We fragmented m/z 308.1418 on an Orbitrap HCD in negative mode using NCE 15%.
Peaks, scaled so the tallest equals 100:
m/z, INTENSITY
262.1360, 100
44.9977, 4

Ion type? [M+HCOO]-. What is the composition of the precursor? C15H19FN3O3-. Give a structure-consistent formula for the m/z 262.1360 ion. C14H17FN3O-. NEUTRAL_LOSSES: CH2O2 (formic acid from the adduct) to 262.1360. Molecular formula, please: C14H18FN3O. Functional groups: urea, pyridine, piperidine, aryl fluoride. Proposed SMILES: O=C(Nc1ccc(F)nc1)N1CC2CCCC(C2)C1.
